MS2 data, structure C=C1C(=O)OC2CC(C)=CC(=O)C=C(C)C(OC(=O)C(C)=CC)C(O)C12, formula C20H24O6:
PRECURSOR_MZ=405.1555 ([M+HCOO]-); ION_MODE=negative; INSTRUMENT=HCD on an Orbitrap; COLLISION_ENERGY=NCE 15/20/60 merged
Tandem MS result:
strong (>30%): 44.9980 99.0451
medium (5-30%): 135.0815 179.0711 197.0967 215.1071 259.0963 315.1583 359.1475
weak (<5%): 69.0344 108.0216 113.0245 187.1126 233.1176 277.1067 297.1479
